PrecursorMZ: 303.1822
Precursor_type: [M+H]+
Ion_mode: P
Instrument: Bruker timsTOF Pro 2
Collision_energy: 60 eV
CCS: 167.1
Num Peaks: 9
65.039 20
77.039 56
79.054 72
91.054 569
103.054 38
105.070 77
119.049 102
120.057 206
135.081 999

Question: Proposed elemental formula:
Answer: C16H22N4O2
Question: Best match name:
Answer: 3-[3-(1H-imidazol-1-yl)propyl]-1-[(4-methoxy-3-methylphenyl)methyl]urea
Question: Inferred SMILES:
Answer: COc1ccc(CNC(=O)NCCCn2ccnc2)cc1C
